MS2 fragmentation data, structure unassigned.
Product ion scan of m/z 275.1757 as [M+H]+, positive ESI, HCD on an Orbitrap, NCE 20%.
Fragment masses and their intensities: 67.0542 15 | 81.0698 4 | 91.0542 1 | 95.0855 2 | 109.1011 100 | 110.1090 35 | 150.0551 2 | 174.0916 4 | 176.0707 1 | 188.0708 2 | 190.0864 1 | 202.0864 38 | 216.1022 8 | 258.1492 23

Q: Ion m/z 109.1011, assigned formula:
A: C8H13+
Q: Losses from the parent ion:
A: H3N (ammonia) to 258.1492
Q: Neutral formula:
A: C16H22N2O2
Q: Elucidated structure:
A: COc1cc(OC2C(C)(C)C(N)C2(C)C)ccc1C#N
